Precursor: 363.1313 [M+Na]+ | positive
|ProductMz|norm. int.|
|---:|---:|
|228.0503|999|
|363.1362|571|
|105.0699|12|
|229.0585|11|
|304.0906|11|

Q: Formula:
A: C19H20N2O4
Q: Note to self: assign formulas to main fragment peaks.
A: 228.0503 C10H9N2NaO3+
Q: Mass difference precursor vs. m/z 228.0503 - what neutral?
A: C9H11O
Q: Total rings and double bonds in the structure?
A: 11
Q: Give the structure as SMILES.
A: c1(C(=O)Nc2cc(C)on2)ccc(COc2ccc(CCC)cc2)o1
Q: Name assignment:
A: N-(5-methyl-3-isoxazolyl)-5-[(4-propylphenoxy)methyl]-2-furamide
Q: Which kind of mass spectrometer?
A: Orbitrap ID-X
Q: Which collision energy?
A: 20% (normalized)
